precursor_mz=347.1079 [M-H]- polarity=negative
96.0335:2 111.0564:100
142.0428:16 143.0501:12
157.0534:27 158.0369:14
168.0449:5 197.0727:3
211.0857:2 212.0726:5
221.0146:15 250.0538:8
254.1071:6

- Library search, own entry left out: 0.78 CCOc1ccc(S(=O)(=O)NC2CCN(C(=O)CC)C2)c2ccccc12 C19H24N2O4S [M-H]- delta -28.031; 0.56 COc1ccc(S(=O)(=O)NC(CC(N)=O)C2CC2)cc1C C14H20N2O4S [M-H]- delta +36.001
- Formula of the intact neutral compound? C17H20N2O4S
- Calc. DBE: 9
- Molecular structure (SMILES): CCOc1ccc(S(=O)(=O)NC2CC(=O)N(C)C2)c2ccccc12
- Which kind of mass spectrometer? Bruker timsTOF Pro 2
- Collision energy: 40 eV
- Collision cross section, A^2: 185.3
